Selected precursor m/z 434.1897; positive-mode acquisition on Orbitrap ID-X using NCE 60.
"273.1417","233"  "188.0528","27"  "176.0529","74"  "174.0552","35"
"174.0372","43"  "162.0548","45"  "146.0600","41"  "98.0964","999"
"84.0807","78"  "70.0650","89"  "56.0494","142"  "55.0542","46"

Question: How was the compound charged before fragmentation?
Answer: [M+H]+
Question: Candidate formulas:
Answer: C25H27N3O2S (+0.1 ppm), C20H30F2NO5P (-1.3 ppm), C16H27F4N3O6 (-2.7 ppm), C14H29F2N5O6S (+4.1 ppm), C24H32ClNO2S (-4.2 ppm); 77 CHNOPSFCl formulas within 5 ppm
Question: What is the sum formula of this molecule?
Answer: C25H27N3O2S
Question: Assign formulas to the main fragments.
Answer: 273.1417 C16H21N2S+, 98.0964 C6H12N+, 84.0807 C5H10N+, 70.0650 C4H8N+, 56.0494 C3H6N+
Question: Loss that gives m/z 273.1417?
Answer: C9H7NO2
Question: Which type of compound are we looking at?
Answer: Diazinanes / Piperazines
Question: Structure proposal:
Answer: s1ccc2c(N3CCN(CCCCOc4ccc5ccc(=O)[nH]c5c4)CC3)cccc12
Question: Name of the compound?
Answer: Brexpiprazole
